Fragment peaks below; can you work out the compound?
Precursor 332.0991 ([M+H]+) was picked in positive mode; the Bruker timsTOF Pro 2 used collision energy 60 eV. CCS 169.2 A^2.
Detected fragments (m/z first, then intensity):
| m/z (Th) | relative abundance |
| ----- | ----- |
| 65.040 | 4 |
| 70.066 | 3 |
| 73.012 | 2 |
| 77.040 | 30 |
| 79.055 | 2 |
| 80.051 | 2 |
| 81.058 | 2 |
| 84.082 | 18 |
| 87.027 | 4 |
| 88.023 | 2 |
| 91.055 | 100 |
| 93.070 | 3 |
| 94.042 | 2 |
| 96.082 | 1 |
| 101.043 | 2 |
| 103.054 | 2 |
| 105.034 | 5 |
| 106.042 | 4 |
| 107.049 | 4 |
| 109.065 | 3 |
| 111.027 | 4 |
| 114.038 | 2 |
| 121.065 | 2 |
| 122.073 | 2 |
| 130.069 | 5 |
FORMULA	C14H21NO4S2
SMILES	COc1ccc(C)cc1S(=O)(=O)N1CCS(=O)CC(C)C1
NAME	4-(2-methoxy-5-methylbenzenesulfonyl)-6-methyl-1lambda4,4-thiazepan-1-one
